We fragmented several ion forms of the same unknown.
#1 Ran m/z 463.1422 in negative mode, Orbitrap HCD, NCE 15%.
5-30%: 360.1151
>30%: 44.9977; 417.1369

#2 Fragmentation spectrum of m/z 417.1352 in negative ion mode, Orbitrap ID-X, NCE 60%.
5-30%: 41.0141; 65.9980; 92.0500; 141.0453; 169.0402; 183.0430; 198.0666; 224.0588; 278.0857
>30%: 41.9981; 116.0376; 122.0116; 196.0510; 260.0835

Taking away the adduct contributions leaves 418.1440 from 463.1422 as [M+HCOO]-; 418.1425 from 417.1352 as [M-H]-.
Suggest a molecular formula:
C23H19FN4O3
Annotated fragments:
from the [M-H]- precursor, 198.0666 C11H8N3O-; 196.0510 C11H6N3O-; 122.0116 C5H2N2O2-; 116.0376 C7H4N2-; 41.9981 CNO-
Proposed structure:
c1(C2C(c3nc(-c4cccc(C(=O)NCC#C)c4)no3)CC(=O)N2C)ccc(F)cc1
